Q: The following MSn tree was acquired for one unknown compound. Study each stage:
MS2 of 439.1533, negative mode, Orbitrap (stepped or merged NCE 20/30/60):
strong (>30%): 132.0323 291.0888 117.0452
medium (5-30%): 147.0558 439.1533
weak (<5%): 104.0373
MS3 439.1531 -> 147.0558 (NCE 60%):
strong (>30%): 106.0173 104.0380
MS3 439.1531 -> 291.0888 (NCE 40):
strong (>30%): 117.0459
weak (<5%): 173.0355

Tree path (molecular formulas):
C24H19N6O3- -(C16H12N4O2)-> C8H7N2O-
C24H19N6O3- -(C8H8N2O)-> C16H11N4O2-
{"adduct": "[M-H]-", "formula": "C24H20N6O3", "smiles": "COc1ccn2c(C(=O)Nc3ccc(NC(=O)c4cc5ccccn5n4)cc3C)cnc2c1"}
